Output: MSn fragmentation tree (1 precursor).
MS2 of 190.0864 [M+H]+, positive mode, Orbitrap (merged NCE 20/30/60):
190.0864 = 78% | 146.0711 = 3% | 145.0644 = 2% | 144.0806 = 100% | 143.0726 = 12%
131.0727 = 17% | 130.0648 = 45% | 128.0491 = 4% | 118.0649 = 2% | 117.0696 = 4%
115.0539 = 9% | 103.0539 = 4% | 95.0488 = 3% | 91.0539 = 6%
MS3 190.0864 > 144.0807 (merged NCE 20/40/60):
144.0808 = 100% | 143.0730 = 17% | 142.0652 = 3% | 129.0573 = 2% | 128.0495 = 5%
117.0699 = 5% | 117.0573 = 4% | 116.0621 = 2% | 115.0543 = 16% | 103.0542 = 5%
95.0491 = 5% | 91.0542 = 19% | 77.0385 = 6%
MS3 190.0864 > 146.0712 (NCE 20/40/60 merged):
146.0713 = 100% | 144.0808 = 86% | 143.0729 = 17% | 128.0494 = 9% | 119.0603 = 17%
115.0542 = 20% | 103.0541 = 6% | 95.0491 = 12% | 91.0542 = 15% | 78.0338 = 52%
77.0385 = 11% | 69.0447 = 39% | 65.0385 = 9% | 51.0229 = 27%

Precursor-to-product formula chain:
C11H12NO2+ -(CH2O2)-> C10H10N+
Predicted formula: C11H11NO2. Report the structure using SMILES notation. n1(CC(=O)O)c(C)cc2ccccc21.
